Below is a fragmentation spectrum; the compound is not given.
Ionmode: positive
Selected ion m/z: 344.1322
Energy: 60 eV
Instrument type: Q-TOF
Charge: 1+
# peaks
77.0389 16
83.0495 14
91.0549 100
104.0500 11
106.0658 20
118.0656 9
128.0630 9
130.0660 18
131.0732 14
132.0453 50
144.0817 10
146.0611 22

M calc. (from [M+H]+): 344.1322 - 1.0073 = 343.1249 Da
Mass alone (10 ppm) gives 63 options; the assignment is C19H21NO3S, error +2.1 ppm, RDBE 10.
Working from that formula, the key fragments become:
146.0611 C9H8NO+, loss of C10H14O2S
132.0453 C8H6NO+, loss of C11H16O2S
131.0732 C9H9N+, loss of C10H13O3S
130.0660 C9H8N+, loss of C10H14O3S
106.0658 C7H8N+, loss of C12H14O3S
104.0500 C7H6N+, loss of C12H16O3S
91.0549 C7H7+, loss of C12H15NO3S; benzyl/tropylium
83.0495 C5H7O+, loss of C14H15NO2S
77.0389 C6H5+, loss of C13H17NO3S; phenyl
Parts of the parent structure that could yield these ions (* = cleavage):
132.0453 *Cc1cccc(NC(*)=O)c1
106.0658 *Cc1cccc(N*)c1
104.0500 *Cc1cccc(N*)c1
91.0549 *Cc1ccccc1
Our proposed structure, CC1CC1C(=O)Nc1cccc(CS(=O)(=O)Cc2ccccc2)c1, matches the formula C19H21NO3S.
